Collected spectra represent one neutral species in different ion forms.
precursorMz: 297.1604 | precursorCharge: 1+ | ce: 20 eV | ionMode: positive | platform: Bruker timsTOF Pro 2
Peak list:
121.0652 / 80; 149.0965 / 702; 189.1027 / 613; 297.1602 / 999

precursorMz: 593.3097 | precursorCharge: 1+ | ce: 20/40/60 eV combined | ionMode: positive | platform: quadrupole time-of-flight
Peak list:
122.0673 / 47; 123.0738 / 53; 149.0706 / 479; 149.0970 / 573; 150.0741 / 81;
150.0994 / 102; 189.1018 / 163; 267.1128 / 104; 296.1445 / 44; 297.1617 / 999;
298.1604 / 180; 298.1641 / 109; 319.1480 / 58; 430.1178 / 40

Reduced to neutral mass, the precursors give 296.1531 from 297.1604 as [M+H]+; 296.1512 from 593.3097 as [2M+H]+.
- Best-fit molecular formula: C18H20N2O2
- Key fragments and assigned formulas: from the [M+H]+ precursor, 189.1027 C11H13N2O+; 149.0965 C10H13O+; 121.0652 C8H9O+
- Inferred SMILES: C1(=O)NCc2ccc(NC(CC)c3ccc(OC)cc3)cc21
